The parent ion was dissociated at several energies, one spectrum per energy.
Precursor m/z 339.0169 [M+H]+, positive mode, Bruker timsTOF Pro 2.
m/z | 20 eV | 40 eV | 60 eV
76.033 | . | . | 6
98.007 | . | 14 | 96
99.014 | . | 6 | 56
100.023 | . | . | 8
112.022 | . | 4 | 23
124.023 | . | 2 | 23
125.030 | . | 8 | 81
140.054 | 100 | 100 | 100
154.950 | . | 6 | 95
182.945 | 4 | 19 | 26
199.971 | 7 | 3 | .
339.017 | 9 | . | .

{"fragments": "182.945 C7H4BrO+; 154.950 C6H4Br+; 140.054 C7H10NS+; 125.030 C6H7NS+; 124.023 C6H6NS+; 112.022 C5H6NS+", "formula": "C14H15BrN2OS", "smiles": "c1csc(C(C)(CC)NC(=O)c2ccccc2Br)n1"}
